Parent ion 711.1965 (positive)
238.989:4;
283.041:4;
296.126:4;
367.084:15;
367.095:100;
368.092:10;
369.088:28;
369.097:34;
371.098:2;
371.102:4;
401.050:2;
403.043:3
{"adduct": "[2M+Na]+", "formula": "C17H17ClN4O2", "smiles": "O=C(NCc1ccncc1)NC1CCN(c2ccc(Cl)cc2)C1=O", "instrument": "Bruker timsTOF Pro 2", "collision_energy": "40 eV", "ccs": "249.2"}
